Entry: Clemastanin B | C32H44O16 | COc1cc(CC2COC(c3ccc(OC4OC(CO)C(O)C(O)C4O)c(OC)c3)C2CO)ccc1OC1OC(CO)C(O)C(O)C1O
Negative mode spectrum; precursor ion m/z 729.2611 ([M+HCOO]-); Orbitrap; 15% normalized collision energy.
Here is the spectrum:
161.0447/62 = C6H9O5-
209.0439/89 = C10H9O5-
329.1371/301 = C19H21O5-
359.1473/695 = C20H23O6-
521.2005/999 = C26H33O11-
